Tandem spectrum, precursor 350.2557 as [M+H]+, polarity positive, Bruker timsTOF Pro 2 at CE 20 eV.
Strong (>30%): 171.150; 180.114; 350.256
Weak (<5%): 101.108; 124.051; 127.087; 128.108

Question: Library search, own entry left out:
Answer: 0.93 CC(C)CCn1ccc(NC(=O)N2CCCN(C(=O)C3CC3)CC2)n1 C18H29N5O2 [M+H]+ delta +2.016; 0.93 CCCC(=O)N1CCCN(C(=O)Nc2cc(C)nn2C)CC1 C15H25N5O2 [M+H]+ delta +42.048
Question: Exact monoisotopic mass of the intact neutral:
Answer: 349.2478
Question: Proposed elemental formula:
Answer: C18H31N5O2
Question: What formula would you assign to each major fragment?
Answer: 180.114 C9H14N3O+, 171.150 C9H19N2O+, 124.051 C5H6N3O+, 101.108 C5H13N2+
Question: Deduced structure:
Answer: CCC(C)n1nc(NC(=O)N2CCCN(C(=O)C(C)C)CC2)cc1C
